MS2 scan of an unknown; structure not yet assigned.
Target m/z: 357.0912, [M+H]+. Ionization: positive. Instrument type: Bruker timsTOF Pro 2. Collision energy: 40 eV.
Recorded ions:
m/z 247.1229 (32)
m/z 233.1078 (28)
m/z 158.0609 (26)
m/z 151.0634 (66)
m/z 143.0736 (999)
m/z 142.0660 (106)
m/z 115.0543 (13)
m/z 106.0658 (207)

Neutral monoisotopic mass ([M+H]+): 357.0912 - 1.0073 = 356.0839 Da
Accurate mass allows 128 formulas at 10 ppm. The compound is C18H16N2O4S (+2.4 ppm, 12 rings plus double bonds).
Major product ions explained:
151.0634 C8H9NO2+, loss of C10H8NO2S
143.0736 C10H9N+, loss of C8H8NO4S
142.0660 C10H8N+, loss of C8H9NO4S
106.0658 C7H8N+, loss of C11H9NO4S
Possible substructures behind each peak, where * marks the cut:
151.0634 *Nc1ccc(CC(=O)O)cc1
143.0736 *c1c(C)ccc2ncccc12
142.0660 *c1c(C)ccc2ncccc12
106.0658 *Cc1ccc(N*)cc1
Taken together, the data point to Cc1ccc2ncccc2c1S(=O)(=O)Nc1ccc(CC(=O)O)cc1 (C18H16N2O4S).
